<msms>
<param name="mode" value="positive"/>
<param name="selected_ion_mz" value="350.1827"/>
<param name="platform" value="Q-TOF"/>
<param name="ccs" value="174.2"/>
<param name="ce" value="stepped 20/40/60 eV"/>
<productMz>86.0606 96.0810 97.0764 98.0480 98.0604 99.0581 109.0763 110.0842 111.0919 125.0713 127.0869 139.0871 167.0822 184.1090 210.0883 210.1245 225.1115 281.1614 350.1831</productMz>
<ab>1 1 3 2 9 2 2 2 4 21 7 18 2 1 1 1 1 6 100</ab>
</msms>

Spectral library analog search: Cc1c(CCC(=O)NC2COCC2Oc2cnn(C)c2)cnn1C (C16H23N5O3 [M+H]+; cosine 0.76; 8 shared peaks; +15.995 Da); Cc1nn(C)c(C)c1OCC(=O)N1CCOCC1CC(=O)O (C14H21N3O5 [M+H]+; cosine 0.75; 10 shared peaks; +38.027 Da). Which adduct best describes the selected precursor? [M+H]+. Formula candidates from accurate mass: C16H23N5O4 (+1.2 ppm), C14H28FN5S2 (-4.6 ppm), C11H23F4N5O3 (+4.9 ppm), C10H25F2N5O6 (-5.3 ppm), C16H24ClN7 (-7.9 ppm); 33 CHNOPSFCl formulas within 10 ppm. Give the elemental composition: C16H23N5O4. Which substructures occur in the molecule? amide; pyrazole. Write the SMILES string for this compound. Cc1c(OCC(=O)NC2COCC2Oc2cnn(C)c2)c(C)nn1C.
